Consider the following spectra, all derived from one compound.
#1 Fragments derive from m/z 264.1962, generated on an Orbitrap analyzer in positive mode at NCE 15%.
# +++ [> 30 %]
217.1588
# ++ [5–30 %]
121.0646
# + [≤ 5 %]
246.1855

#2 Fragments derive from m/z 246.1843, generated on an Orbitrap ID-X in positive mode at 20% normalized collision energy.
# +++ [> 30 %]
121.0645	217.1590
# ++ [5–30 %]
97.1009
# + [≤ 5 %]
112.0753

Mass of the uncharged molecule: 263.1889 from 264.1962 as [M+H]+; 263.1876 from 246.1843 as [M+H-H2O]+.
Q: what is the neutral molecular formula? C16H25NO2. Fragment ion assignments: from the [M+H]+ precursor, 217.1588 C15H21O+, 121.0646 C8H9O+. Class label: Benzenoids > Phenol ethers. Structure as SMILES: NCCC(O)c1cccc(OCC2CCCCC2)c1. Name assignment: Emixustat.
